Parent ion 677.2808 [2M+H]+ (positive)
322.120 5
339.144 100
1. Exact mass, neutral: 338.1354
2. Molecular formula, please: C16H17F3N4O
3. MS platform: Bruker timsTOF Pro 2
4. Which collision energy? 20 eV
5. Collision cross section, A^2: 245.2
